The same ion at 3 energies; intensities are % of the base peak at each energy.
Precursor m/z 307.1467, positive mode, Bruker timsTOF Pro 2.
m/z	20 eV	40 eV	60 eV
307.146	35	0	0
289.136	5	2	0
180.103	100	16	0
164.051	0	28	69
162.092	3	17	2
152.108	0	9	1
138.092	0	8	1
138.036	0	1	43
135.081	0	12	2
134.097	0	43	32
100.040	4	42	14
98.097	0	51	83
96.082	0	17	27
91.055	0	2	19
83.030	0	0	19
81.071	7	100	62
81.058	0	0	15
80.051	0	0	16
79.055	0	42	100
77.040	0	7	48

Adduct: [M+H-CH3OH]+
Formula: C17H26N2O3S
Smiles: CCCCN(C(=O)c1ccc(C(C)C)cn1)C1CCS(=O)(=O)C1
